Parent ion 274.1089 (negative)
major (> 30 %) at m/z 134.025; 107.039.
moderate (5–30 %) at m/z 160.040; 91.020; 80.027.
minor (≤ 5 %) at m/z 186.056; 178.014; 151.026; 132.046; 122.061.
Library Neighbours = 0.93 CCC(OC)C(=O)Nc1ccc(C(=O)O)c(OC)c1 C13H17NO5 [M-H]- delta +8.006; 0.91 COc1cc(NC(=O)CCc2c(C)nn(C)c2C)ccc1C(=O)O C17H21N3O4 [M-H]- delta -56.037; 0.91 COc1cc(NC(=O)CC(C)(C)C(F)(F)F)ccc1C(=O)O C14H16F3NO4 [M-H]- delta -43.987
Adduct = [M-H]-
Candidate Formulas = C15H17NO4 (+1.5 ppm), C8H14F5N5 (-2.8 ppm), C9H19F2NO6 (-6.8 ppm); 18 CHNOPSFCl formulas within 10 ppm
Formula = C15H17NO4
Groups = carboxylic acid, amide, methoxy, benzene ring
Name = 4-(cyclohex-3-ene-1-amido)-2-methoxybenzoic acid
Smiles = COc1cc(NC(=O)C2CC=CCC2)ccc1C(=O)O
Instrument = Bruker timsTOF Pro 2
Collision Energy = 60 eV
Ccs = 168.0
